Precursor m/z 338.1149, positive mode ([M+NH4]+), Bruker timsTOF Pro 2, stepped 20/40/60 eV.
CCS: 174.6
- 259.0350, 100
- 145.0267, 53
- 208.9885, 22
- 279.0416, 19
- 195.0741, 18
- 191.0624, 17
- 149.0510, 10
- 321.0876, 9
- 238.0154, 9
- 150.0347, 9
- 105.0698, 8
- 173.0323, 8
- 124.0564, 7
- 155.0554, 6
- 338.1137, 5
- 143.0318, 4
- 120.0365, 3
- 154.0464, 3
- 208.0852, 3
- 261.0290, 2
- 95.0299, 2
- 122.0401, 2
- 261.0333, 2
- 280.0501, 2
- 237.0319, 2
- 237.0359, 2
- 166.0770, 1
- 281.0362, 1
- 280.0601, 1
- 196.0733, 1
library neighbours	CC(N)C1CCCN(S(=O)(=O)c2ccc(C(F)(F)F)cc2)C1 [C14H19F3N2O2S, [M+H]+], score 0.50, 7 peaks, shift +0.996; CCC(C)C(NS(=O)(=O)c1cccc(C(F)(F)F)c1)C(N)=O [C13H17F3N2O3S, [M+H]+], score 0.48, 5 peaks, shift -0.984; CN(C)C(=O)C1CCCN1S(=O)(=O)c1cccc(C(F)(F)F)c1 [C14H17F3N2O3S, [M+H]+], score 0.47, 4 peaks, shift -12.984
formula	C13H15F3N2O2S
fragments	321.0876 C13H16F3N2O2S+, 279.0416 C10H10F3N2O2S+, 259.0350 C10H9F2N2O2S+, 208.9885 C7H4F3O2S+, 145.0267 C7H4F3+
smiles	CC(C)N(CCC#N)S(=O)(=O)c1ccc(C(F)(F)F)cc1
